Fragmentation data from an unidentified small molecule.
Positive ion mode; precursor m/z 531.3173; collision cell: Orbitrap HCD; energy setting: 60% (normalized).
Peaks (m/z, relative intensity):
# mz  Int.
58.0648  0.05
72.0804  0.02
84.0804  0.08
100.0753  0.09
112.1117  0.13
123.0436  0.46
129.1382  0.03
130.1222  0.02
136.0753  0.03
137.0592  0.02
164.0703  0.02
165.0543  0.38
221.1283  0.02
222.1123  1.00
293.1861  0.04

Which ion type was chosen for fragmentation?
[M+H]+
Based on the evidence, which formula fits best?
C28H42N4O6
State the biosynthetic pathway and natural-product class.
Alkaloids; Ornithine alkaloids
Molecular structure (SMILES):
C(CCNC(=O)CCc1ccc(O)c(O)c1)NCCCCN(CCCN)C(=O)CCc1ccc(O)c(O)c1
What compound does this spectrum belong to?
Kukoamine B
Reported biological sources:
Solanum tuberosum, Lycium chinense
